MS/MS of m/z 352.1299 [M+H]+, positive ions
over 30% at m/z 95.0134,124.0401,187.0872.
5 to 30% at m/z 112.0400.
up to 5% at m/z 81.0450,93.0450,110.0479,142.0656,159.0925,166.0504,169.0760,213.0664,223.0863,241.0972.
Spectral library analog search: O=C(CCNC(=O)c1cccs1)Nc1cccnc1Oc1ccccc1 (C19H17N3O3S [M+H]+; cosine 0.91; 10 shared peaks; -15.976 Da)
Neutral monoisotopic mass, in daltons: 351.1219
Which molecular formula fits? C19H17N3O4
Q: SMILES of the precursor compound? O=C(CCNC(=O)c1ccco1)Nc1cccnc1Oc1ccccc1
State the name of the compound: 3-[(furan-2-yl)formamido]-N-(2-phenoxypyridin-3-yl)propanamide
Instrument: Bruker timsTOF Pro 2
Collision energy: 40 eV
CCS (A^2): 183.3
